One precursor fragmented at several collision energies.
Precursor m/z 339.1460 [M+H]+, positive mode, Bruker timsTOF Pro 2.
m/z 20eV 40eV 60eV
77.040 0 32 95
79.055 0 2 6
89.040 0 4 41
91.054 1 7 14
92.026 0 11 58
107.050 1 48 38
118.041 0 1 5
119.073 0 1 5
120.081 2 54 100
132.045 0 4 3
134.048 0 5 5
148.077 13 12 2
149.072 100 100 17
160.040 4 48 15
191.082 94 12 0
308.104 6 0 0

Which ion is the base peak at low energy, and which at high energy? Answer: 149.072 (C8H9N2O+) and 120.081 (C8H10N+), respectively.
1. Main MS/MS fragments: 160.040 C9H6NO2+; 149.072 C8H9N2O+; 148.077 C9H10NO+; 120.081 C8H10N+; 107.050 C7H7O+; 91.054 C7H7+; 89.040 C7H5+; 77.040 C6H5+
2. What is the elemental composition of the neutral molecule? C18H18N4O3
3. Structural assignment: CNC(=O)c1ccc(CNc2nc(-c3cccc(OC)c3)no2)cc1
